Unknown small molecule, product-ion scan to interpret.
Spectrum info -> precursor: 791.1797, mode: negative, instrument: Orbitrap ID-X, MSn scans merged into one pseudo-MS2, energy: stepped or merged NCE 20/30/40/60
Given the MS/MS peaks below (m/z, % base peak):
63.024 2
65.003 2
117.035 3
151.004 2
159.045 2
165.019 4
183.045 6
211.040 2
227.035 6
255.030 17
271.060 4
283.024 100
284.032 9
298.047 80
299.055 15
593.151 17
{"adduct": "[M+Cl]-", "precursor_ion": "C33H40ClO20-", "formula": "C33H40O20", "groups": "phenol, alcohol, methoxy, glycoside, benzene ring", "smiles": "COc1cc(O)c2c(=O)c(OC3OC(CO)C(O)C(O)C3OC3OCC(O)(CO)C3O)c(-c3ccc(OC4OC(CO)C(O)C(O)C4O)cc3)oc2c1", "name": "Complanatoside b"}
